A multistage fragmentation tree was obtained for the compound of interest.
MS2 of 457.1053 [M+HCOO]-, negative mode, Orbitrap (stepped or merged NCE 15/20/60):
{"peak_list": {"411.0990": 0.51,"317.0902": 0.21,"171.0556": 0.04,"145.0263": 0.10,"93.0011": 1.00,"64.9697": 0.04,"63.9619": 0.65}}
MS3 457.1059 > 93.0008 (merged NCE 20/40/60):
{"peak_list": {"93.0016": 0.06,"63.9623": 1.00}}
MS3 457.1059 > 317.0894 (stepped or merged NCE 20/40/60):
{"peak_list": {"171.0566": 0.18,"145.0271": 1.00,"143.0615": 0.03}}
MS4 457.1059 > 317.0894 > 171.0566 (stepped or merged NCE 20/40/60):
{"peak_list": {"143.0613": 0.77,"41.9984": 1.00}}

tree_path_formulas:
C20H20F3N2O5S- -(C18H15F3N2O3)-> C2H5O2S-
formula: C19H19F3N2O3S
name: N-[1-(ethanesulfonyl)-1,2,3,4-tetrahydroquinolin-6-yl]-2-(trifluoromethyl)benzamide
smiles: CCS(=O)(=O)N1CCCc2cc(NC(=O)c3ccccc3C(F)(F)F)ccc21
